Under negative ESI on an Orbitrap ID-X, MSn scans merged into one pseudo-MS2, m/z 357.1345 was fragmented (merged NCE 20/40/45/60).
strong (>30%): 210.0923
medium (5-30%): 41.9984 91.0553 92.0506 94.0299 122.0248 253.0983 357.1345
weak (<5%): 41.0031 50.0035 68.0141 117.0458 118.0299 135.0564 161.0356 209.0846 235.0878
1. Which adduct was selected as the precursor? [M-H]-
2. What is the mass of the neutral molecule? 358.1430
3. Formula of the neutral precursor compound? C21H18N4O2
4. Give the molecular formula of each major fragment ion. 253.0983 C15H13N2O2-, 210.0923 C14H12NO-, 92.0506 C6H6N-, 91.0553 C7H7-, 41.9984 CNO-
5. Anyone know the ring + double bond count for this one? 15
6. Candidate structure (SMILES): Cc1cccc(C(=O)Nc2ccc(C(=O)NN=Cc3cccnc3)cc2)c1
